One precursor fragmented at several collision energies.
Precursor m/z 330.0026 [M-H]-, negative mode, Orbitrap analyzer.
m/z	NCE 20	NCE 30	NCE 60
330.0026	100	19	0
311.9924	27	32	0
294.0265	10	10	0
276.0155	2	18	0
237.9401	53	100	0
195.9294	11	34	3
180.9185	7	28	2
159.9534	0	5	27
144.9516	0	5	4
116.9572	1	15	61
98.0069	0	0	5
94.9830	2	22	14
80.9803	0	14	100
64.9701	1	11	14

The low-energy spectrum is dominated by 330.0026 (C13H13ClNO3S2-), the high-energy spectrum by 80.9803 (C4HS-).
What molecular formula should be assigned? C13H14ClNO3S2
Structure, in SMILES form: O=S(=O)(NCC(O)Cc1ccccc1)c1ccc(Cl)s1
